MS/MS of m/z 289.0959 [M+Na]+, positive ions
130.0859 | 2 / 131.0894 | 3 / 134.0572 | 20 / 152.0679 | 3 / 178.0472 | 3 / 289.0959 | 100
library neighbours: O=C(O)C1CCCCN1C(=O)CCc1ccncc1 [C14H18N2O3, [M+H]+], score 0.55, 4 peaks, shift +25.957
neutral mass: 266.1067
candidate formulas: C13H15FN2O3 (0.0 ppm), C14H19O3P (-1.9 ppm), C16H14N2O2 (+4.3 ppm); 11 CHNOPSFCl formulas within 5 ppm
formula: C13H15FN2O3
smiles: O=C(O)C1CCCN(C(=O)Nc2ccccc2F)C1
instrument: Orbitrap ID-X
collision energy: NCE 20%
